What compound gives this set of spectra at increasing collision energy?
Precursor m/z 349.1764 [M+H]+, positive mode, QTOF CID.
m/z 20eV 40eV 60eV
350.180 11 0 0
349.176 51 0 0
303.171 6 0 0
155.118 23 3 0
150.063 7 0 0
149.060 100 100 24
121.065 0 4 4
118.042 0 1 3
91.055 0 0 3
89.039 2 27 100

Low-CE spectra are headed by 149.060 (C9H9O2+); high-CE spectra are headed by 89.039 (C7H5+).
{"fragments": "155.118 C8H15N2O+, 149.060 C9H9O2+, 89.039 C7H5+", "formula": "C18H24N2O5", "smiles": "COCc1ccc(C(=O)N2CCN(C3(C(=O)O)CCOC3)CC2)cc1"}
